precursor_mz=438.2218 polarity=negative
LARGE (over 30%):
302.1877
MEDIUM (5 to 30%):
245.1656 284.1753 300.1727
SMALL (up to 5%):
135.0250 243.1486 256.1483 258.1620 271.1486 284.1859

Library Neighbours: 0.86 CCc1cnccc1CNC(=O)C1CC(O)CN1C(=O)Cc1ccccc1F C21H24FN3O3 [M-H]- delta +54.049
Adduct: [M-H]-
Neutral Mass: 439.2271
Formula: C25H30FN3O3
Name: N-(1-benzyl-5-methylpyrrolidin-3-yl)-1-[2-(2-fluorophenyl)acetyl]-4-hydroxypyrrolidine-2-carboxamide
Smiles: CC1CC(NC(=O)C2CC(O)CN2C(=O)Cc2ccccc2F)CN1Cc1ccccc1
Instrument: Bruker timsTOF Pro 2
Collision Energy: 40 eV
Ccs: 205.8
